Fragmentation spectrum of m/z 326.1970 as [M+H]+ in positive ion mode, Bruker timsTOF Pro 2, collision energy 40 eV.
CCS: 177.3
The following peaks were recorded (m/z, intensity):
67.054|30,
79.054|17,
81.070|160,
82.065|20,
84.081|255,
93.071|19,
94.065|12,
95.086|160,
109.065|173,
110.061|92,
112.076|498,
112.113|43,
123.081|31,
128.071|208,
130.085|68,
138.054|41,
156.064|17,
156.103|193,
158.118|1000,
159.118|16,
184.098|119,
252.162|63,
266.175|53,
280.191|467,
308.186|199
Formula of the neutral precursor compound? C17H27NO5
Write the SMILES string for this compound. CCOC(=O)C1CCN(C(=O)CC2(CC(=O)O)CCCC2)CC1
Annotated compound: 2-(1-{2-[4-(ethoxycarbonyl)piperidin-1-yl]-2-oxoethyl}cyclopentyl)acetic acid
